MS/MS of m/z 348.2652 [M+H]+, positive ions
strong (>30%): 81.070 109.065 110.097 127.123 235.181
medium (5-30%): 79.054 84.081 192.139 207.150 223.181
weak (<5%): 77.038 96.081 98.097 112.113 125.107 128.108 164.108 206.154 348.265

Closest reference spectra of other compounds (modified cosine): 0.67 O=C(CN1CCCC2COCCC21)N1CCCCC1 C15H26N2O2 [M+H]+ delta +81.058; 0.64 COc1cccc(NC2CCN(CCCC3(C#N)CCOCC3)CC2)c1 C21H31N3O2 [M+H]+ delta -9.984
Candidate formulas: C17H34FN3O3 (-1.4 ppm), C20H33N3O2 (+1.9 ppm), C19H38ClNO2 (-3.4 ppm); 12 CHNOPSFCl formulas within 10 ppm
State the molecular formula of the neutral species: C20H33N3O2
Which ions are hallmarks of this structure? 84.081 = tetrahydropyridinium (piperidine type)
Sum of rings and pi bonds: 6
Assigned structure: CN(CC1CC1)C(=O)CN1CCC(CNC(=O)C2CC23CCC3)CC1
Instrument: Bruker timsTOF Pro 2
CE: 40 eV
CCS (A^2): 196.1
